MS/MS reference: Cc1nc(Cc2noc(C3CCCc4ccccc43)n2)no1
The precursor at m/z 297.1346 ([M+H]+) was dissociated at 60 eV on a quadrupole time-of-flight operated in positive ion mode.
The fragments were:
HIGH (>30%): 91.054 [C7H7+], 131.086 [C10H11+] | MID (5-30%): 115.055 [C9H7+], 116.062 [C9H8+], 128.062, 129.070 [C10H9+] | LOW (<5%): 103.054 [C8H7+], 127.055
Collision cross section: 165.0
